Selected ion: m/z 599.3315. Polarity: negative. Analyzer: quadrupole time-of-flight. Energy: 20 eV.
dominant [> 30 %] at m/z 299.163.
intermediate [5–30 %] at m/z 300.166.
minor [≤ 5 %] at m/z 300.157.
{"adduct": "[2M-H]-", "formula": "C15H20N6O", "fragments": "299.163 C15H19N6O-"}
